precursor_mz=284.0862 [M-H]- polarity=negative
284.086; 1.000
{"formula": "C15H15N3OS", "instrument": "Orbitrap ID-X", "collision_energy": "20% (normalized)"}
